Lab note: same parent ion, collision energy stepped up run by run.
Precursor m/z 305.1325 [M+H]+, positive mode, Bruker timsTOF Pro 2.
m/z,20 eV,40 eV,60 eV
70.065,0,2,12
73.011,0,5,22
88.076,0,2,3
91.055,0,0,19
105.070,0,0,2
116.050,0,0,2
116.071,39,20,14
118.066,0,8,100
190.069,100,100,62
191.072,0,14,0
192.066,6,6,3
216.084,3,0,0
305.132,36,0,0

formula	C16H20N2O2S
smiles	Cc1ccc(-c2nc(C)c(C(C)N(C)CC(=O)O)s2)cc1
